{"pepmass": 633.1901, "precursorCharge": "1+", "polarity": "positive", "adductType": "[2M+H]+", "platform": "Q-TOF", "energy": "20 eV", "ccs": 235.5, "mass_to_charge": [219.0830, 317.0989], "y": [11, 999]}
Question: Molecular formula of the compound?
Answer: C13H20N2O3S2
Question: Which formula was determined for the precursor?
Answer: C26H41N4O6S4+
Question: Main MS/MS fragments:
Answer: 317.0989 C13H21N2O3S2+
Question: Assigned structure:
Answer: CC(=O)N1CCC(CNS(=O)(=O)c2ccc(C)s2)CC1
